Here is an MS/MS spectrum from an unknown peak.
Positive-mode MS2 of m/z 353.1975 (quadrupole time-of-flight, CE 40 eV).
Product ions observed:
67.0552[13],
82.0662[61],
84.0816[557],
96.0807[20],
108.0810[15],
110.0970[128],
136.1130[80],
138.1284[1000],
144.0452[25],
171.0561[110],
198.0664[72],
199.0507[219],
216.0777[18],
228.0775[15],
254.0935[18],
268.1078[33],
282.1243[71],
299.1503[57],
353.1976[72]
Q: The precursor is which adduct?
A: [M+H]+
Q: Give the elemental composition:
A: C20H24N4O2
Q: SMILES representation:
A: c1ccccc1Oc1cnc(C(=O)NC2CCN(CC3CC3)CC2)cn1
